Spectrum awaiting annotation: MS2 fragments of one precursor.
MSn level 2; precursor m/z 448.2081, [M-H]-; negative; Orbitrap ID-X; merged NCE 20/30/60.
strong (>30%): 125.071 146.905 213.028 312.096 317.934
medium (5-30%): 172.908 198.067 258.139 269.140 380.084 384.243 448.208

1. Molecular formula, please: C23H32FN3O3S
2. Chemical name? 1-{4-[5-(4-FLUOROPHENYL)-4-METHYL-1,1-DIOXIDO-3-ISOTHIAZOLYL]-1,4-DIAZEPAN-1-YL}-2-PROPYL-1-PENTANONE
3. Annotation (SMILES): C1CCN(C(=O)C(CCC)CCC)CCN1C1=NS(=O)(=O)C(c2ccc(F)cc2)=C1C
